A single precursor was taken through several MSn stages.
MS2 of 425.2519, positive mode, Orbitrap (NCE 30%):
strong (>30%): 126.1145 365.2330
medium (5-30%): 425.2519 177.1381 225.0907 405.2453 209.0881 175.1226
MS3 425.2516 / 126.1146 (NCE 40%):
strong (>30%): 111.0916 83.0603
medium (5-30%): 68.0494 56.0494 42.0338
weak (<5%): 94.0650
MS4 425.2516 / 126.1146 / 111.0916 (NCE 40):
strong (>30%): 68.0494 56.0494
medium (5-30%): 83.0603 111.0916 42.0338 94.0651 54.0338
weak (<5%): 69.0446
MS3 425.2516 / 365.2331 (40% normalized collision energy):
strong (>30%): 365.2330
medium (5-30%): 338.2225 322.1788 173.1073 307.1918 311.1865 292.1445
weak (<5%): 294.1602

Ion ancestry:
C22H32F3N4O+, minus C15H18F3N2O gives C7H14N2+, minus CH3 gives C6H11N2+
C22H32F3N4O+, minus F3H3 gives C22H29N4O+
1. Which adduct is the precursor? [M+H]+
2. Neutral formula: C22H31F3N4O
3. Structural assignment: CC(C)N1CCN(CC#CCOC2CCN(c3ccc(C(F)(F)F)nc3)CC2)CC1
